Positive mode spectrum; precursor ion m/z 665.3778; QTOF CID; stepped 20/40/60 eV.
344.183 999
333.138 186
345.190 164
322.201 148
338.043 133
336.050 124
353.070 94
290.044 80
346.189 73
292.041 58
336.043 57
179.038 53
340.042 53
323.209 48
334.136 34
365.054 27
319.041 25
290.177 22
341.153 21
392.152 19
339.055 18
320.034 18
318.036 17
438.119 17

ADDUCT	[2M+Na]+
NEUTRAL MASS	321.1940
FORMULA	C18H27NO4
PRECURSOR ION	C36H54N2NaO8+
FRAGMENTS	344.183 C18H27NNaO4+
SMILES	COC1CC(CO)N(C(=O)CCOc2cc(C)cc(C)c2C)C1
